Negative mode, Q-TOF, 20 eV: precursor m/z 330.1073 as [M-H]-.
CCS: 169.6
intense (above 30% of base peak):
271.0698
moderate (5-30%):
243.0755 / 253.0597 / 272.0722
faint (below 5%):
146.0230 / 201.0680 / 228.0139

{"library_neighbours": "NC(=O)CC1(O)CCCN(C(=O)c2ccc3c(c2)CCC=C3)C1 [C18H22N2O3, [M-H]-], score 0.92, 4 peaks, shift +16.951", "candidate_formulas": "C14H16F3N3O3 (+0.6 ppm), C11H26ClN3O2S2 (-2.8 ppm), C11H18ClN7O3 (-4.2 ppm), C12H16ClF2N7 (+6.6 ppm); 58 CHNOPSFCl formulas within 10 ppm", "formula": "C14H16F3N3O3", "fragments": "271.0698 C12H10F3N2O2-, 253.0597 C12H8F3N2O-, 243.0755 C11H10F3N2O-", "smiles": "NC(=O)CC1(O)CCCN(C(=O)c2cccc(C(F)(F)F)n2)C1"}
